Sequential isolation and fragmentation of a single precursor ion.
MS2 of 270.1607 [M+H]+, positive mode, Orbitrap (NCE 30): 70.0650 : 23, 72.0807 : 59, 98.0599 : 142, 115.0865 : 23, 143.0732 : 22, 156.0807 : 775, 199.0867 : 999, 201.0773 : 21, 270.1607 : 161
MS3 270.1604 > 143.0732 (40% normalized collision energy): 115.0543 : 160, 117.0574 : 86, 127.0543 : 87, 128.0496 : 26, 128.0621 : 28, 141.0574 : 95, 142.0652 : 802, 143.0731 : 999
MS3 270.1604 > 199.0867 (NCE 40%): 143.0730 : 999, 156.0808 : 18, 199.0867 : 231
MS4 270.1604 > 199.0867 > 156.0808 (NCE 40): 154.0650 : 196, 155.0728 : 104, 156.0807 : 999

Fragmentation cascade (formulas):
C16H20N3O+ -(C6H11N2O)-> C10H9N+
C16H20N3O+ -(C4H9N)-> C12H11N2O+ -(CHNO)-> C11H10N+
FORMULA: C16H19N3O
SMILES: O=C(NCCc1ccc2ncccc2c1)N1CCCC1
